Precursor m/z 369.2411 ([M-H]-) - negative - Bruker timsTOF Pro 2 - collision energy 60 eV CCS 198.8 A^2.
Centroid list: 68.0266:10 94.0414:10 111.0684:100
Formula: C20H30N6O
Groups: tertiary amine, urea, benzene ring, piperidine
Smiles: CCC1(CNC(=O)NC(C)c2nc[nH]n2)CCN(Cc2ccccc2)CC1
Name: 1-[(1-benzyl-4-ethylpiperidin-4-yl)methyl]-3-[1-(1H-1,2,4-triazol-3-yl)ethyl]urea
